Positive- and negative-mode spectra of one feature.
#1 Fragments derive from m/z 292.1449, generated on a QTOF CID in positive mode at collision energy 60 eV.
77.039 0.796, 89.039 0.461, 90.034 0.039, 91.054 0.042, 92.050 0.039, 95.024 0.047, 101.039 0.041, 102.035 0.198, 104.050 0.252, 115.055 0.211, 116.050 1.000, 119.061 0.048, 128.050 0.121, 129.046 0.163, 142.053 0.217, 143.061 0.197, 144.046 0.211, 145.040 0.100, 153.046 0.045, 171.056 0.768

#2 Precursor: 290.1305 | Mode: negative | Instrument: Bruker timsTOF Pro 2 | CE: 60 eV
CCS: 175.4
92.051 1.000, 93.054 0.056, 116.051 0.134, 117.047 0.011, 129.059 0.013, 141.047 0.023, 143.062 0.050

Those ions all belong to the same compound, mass 291.1376 from 292.1449 as [M+H]+, 291.1378 from 290.1305 as [M-H]-.
formula	C18H17N3O
fragments	from the [M-H]- precursor, 143.062 C9H7N2-; 116.051 C8H6N-; 92.051 C6H6N-
smiles	c1ccc(CC)c(NC(=O)c2cnn(-c3ccccc3)c2)c1
name	N-(2-ethylphenyl)-1-phenyl-1H-pyrazole-4-carboxamide
